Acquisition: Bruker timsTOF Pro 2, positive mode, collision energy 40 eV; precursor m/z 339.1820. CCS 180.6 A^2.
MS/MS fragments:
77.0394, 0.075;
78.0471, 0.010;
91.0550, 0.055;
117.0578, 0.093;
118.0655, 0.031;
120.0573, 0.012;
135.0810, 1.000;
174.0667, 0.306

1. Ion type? [M+H]+
2. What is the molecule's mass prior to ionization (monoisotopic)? 338.1743
3. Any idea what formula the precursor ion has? C19H23N4O2+
4. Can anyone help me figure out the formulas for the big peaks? 174.0667 C9H8N3O+; 135.0810 C9H11O+; 118.0655 C8H8N+; 91.0550 C7H7+; 77.0394 C6H5+
5. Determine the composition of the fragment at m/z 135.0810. C9H11O+
6. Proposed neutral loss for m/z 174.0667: C10H15NO
7. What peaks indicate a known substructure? 91.0550 = benzyl/tropylium; 77.0394 = phenyl
8. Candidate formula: C19H22N4O2
9. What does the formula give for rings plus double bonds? 11
10. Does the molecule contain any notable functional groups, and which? phenol; methoxy; tertiary amine; benzene ring
11. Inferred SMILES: COc1ccc(CN(C)Cc2c(O)nnn2-c2ccccc2)cc1C
